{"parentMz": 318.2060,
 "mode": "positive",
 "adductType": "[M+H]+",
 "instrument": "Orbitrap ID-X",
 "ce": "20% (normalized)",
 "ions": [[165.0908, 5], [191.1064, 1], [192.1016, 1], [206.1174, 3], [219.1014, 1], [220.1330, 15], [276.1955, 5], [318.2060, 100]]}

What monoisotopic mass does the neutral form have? 317.1991. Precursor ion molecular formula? C19H28NO3+. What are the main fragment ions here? 276.1955 C17H26NO2+, 220.1330 C13H18NO2+, 165.0908 C10H13O2+. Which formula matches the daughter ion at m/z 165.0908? C10H13O2+. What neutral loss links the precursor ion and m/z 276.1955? C2H2O. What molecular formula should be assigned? C19H27NO3. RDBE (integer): 7. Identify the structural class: Organoheterocyclic compounds > Tetrahydroisoquinolines. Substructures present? ketone, methoxy, tertiary amine, benzene ring. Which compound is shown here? Tetrabenazine. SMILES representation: COc1cc2c(cc1OC)C1CC(=O)C(CC(C)C)CN1CC2.
